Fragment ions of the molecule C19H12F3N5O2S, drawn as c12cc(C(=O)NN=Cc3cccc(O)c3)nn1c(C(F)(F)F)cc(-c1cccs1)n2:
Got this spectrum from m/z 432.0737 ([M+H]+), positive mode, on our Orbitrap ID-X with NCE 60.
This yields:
30-100%: 314.0210 / 241.0043 / 248.0089 | 5-30%: 188.9979 / 111.0438 / 65.0383 / 286.0261 / 268.0154 / 122.0056 / 121.0394 / 120.0441 / 213.9933
